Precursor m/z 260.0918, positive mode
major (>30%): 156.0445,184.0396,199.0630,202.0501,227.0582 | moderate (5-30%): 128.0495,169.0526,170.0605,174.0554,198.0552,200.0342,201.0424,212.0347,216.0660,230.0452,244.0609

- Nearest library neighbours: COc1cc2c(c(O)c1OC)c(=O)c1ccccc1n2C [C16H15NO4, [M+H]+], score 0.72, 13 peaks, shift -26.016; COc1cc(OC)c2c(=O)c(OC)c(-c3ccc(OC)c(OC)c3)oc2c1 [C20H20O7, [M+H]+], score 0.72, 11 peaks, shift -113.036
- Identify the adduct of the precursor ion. [M+H]+
- Based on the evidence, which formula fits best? C14H13NO4
- Fragmentation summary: 202.0501 C11H8NO3+; 199.0630 C12H9NO2+; 184.0396 C11H6NO2+
- Predicted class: Organoheterocyclic compounds > Quinolines and derivatives > Furanoquinolines
- Candidate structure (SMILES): COc1ccc2c(OC)c3ccoc3nc2c1OC
- Name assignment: Skimmianine
- source_family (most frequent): Rutaceae
- MS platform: Orbitrap ID-X
- CE: NCE 60%
